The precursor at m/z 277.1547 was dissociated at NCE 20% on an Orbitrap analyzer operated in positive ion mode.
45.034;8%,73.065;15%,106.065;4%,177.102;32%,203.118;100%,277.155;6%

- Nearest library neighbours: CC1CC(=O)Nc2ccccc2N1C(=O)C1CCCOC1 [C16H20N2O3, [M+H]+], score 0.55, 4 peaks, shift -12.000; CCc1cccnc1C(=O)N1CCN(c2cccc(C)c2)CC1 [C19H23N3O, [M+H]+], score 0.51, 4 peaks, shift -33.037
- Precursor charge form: [M+H]+
- Predicted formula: C15H20N2O3
- Assigned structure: CCOC(C)C(=O)NC1CCN(c2ccccc2)C1=O
